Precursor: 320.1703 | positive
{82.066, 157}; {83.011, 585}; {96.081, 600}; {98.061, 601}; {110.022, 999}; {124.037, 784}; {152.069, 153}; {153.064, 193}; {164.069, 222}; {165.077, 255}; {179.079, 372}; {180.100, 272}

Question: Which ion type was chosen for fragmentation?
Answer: [M+H]+
Question: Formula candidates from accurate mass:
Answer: C12H25ClF3N3O (-2.5 ppm), C13H20F3N5O (+3.2 ppm), C15H21N5O3 (-4.4 ppm), C12H24F3NO5 (+7.4 ppm), C10H21N7O5 (+8.2 ppm); 21 CHNOPSFCl formulas within 10 ppm
Question: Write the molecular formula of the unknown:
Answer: C13H20F3N5O
Question: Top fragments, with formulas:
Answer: 124.037 C4H5F3N+, 110.022 C3H3F3N+, 98.061 C5H8NO+
Question: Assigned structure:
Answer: CC1(C)CN(CC(F)(F)F)CCN1C(=O)CCn1ccnn1
Question: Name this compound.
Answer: 1-[2,2-dimethyl-4-(2,2,2-trifluoroethyl)piperazin-1-yl]-3-(1H-1,2,3-triazol-1-yl)propan-1-one
Question: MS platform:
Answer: Bruker timsTOF Pro 2
Question: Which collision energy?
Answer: 60 eV
Question: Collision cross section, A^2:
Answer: 167.4
